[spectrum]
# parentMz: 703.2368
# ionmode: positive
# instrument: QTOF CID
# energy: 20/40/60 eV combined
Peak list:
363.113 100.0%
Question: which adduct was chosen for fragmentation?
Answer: [2M+Na]+
Question: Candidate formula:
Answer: C16H18F2N2O4
